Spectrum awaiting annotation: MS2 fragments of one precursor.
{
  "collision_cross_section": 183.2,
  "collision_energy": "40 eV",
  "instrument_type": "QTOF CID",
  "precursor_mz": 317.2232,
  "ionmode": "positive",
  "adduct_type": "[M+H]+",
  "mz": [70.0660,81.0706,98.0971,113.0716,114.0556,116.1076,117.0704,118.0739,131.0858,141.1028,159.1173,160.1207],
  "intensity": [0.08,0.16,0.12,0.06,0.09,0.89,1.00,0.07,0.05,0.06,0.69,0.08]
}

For [M+H]+ the neutral molecule weighs 317.2232 - 1.0073 = 316.2159.
12 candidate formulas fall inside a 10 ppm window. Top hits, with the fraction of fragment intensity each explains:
C16H29FN2O3 -0.9 ppm, 48%
C19H28N2O2 +2.7 ppm, 100%
C12H25FN8O +7.6 ppm, 43%
C16H32N2O2S -8.0 ppm, 48%
Most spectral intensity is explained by C19H28N2O2; it sits at +2.7 ppm with RDBE 7.
Fragment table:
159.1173 C12H15+, loss of C7H14N2O2
117.0704 C9H9+, loss of C10H20N2O2
116.1076 C6H14NO+, loss of C13H15NO
114.0556 C5H8NO2+, loss of C14H21N
98.0971 C6H12N+, loss of C13H17NO2
81.0706 C6H9+, loss of C13H20N2O2
70.0660 C4H8N+, loss of C15H21NO2; pyrrolinium (proline/pyrrolidine immonium)
Result: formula C19H28N2O2, SMILES C(CO)C1CCCN1C(=O)NC1CCC(C)(C)c2ccccc21
